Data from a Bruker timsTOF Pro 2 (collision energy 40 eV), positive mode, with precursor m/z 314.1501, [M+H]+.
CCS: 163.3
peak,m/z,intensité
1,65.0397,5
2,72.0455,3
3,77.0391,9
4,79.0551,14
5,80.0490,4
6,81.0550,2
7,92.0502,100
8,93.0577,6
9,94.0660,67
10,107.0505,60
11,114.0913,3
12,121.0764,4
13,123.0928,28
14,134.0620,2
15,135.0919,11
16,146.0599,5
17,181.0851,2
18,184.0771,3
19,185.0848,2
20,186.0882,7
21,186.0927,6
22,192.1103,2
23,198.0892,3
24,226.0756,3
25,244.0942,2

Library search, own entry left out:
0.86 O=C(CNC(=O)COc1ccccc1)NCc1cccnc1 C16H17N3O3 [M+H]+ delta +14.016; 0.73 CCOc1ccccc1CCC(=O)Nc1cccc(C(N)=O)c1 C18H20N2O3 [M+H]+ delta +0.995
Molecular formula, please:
C17H19N3O3
Are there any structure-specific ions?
77.0391 = phenyl
Which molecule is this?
N-({methyl[(pyridin-3-yl)methyl]carbamoyl}methyl)-2-phenoxyacetamide
Deduced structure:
CN(Cc1cccnc1)C(=O)CNC(=O)COc1ccccc1
